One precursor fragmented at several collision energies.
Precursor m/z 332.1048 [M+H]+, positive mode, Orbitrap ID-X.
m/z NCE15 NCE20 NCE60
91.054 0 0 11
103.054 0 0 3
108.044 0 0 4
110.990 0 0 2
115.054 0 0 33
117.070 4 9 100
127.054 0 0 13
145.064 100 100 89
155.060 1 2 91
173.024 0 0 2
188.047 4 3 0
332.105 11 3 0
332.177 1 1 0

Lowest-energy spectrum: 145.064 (C10H9O+) on top. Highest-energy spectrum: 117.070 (C9H9+) on top.
Fragments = 145.064 C10H9O+, 127.054 C10H7+, 117.070 C9H9+, 115.054 C9H7+, 91.054 C7H7+
Formula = C18H18ClNO3
Smiles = COc1cc(NC(=O)C2CC2c2ccccc2)c(OC)cc1Cl
